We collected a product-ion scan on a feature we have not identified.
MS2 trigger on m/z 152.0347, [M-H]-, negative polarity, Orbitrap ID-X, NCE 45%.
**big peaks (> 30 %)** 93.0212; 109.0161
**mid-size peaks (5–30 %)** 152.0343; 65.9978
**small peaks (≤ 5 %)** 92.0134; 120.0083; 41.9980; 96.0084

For [M-H]- the neutral molecule weighs 152.0347 + 1.0073 = 153.0420.
Formula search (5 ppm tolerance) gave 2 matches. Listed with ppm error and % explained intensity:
C5H9F2NS -2.6 ppm, 0%
C7H7NO3 -4.0 ppm, 100%
m/z 93.0212 -> C5H3NO- (from C7H7NO3); no match within C5H9F2NS.
C7H7NO3 accounts for the largest share of fragment intensity and is selected (-4.0 ppm, RDBE 5).
Product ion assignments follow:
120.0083 C6H2NO2-, loss of methanol (CH4O)
109.0161 C5H3NO2-, loss of C2H3O
93.0212 C5H3NO-, loss of C2H3O2
92.0134 C5H2NO-, loss of C2H4O2
Identified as COC(=O)c1ccc(O)cn1 (molecular formula C7H7NO3).
